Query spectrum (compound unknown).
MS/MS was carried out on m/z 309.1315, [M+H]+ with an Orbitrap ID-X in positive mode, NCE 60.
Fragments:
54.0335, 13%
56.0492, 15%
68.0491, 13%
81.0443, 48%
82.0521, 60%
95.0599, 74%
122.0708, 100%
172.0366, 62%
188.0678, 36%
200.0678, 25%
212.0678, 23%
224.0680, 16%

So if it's [M+H]+, the molecule itself is 309.1315 - 1.0073 = 308.1242 Da.
Of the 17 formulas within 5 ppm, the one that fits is C15H15F3N4 (-2.1 ppm, RDBE 9).
Fragment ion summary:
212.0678 C11H9F3N+, loss of C4H7N3
200.0678 C10H9F3N+, loss of C5H7N3
188.0678 C9H9F3N+, loss of C6H7N3
172.0366 C8H5F3N+, loss of C7H11N3
122.0708 C6H8N3+, loss of C9H8F3N
82.0521 C4H6N2+, loss of C11H10F3N2
81.0443 C4H5N2+, loss of C11H11F3N2
68.0491 C4H6N+, loss of C11H10F3N3
56.0492 C3H6N+, loss of C12H10F3N3
Bond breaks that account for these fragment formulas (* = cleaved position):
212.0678 *CCN(CC*)c1cccc(C(F)(F)F)c1
82.0521 *N1CCN(*)CC1
81.0443 *c1cnccn1
These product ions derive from FC(F)(F)c1cccc(N2CCN(c3cnccn3)CC2)c1, molecular formula C15H15F3N4.
